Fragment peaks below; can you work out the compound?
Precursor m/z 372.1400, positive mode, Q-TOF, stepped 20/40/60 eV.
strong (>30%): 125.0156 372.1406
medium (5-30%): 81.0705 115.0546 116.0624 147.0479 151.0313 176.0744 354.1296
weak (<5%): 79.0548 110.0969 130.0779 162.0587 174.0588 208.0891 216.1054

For [M+H]+ the neutral molecule weighs 372.1400 - 1.0073 = 371.1327.
10 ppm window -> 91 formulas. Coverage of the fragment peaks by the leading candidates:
C10H26N7O2PS2 +0.1 ppm, 74%
C16H20ClF2N5O +0.8 ppm, 92%
C15H20F2N5O2P +1.2 ppm, 92%
C18H26ClNO3S +1.4 ppm, 95%
C17H26NO4PS +1.9 ppm, 95%
Coverage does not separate C18H26ClNO3S from C17H26NO4PS; the formula is C18H26ClNO3S (+1.4 ppm, RDBE 6).
Interpreting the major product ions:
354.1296 C18H25ClNO2S+, loss of water (H2O)
151.0313 C9H8Cl+, loss of C9H19NO3S
147.0479 C6H11O2S+, loss of C12H16ClNO
125.0156 C7H6Cl+, loss of C11H21NO3S; chlorobenzyl
116.0624 C9H8+, loss of C9H19ClNO3S
Fragment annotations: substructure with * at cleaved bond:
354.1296 *C1(CN2CCCCC2Cc2cccc(Cl)c2)CCS(=O)(=O)CC1
151.0313 *CC(*)Cc1cccc(Cl)c1
147.0479 *CC1(*)CCS(=O)(=O)CC1
125.0156 *Cc1cccc(Cl)c1
Formula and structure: C18H26ClNO3S; O=S1(=O)CCC(O)(CN2CCCCC2Cc2cccc(Cl)c2)CC1
